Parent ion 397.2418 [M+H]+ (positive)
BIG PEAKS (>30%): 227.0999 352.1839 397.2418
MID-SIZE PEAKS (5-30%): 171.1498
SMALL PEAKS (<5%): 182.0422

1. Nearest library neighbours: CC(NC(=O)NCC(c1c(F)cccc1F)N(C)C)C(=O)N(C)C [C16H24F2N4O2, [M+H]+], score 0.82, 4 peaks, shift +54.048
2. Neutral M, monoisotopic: 396.2337
3. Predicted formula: C20H30F2N4O2
4. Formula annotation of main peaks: 352.1839 C18H24F2N3O2+; 227.0999 C11H13F2N2O+; 171.1498 C9H19N2O+
5. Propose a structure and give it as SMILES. CN(C)C(CNC(=O)N1CCN(C2CCOCC2)CC1)c1c(F)cccc1F
6. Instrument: Bruker timsTOF Pro 2
7. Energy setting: 20 eV
8. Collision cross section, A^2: 202.3
